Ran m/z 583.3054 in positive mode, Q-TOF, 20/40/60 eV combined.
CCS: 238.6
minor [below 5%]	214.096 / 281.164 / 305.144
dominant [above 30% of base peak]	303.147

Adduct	[2M+Na]+
Formula	C18H20N2O
Precursor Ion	C36H40N4NaO2+
Fragments	303.147 C18H20N2NaO+
